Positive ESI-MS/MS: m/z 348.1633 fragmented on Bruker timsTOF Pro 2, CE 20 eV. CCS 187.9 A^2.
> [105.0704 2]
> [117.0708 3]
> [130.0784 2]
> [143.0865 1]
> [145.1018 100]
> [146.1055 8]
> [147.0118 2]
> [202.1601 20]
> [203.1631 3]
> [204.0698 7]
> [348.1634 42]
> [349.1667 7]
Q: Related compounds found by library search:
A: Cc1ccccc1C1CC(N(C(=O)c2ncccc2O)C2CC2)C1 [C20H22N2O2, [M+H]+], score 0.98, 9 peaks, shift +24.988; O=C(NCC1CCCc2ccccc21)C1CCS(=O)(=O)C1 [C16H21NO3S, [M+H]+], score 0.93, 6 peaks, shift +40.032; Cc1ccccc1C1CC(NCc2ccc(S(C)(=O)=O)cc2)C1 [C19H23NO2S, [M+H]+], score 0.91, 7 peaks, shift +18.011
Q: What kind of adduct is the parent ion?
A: [M+H]+
Q: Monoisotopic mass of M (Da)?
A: 347.1555
Q: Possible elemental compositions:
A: C19H25NO3S (+1.5 ppm), C20H18FN5 (+4.0 ppm), C12H26FNO9 (-9.0 ppm), C14H29ClF2NO2P (-9.3 ppm); 52 CHNOPSFCl formulas within 10 ppm
Q: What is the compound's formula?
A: C19H25NO3S
Q: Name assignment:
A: N-cyclopropyl-N-[3-(2-methylphenyl)cyclobutyl]-1,1-dioxo-1lambda6-thiolane-3-carboxamide
Q: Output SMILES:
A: Cc1ccccc1C1CC(N(C(=O)C2CCS(=O)(=O)C2)C2CC2)C1
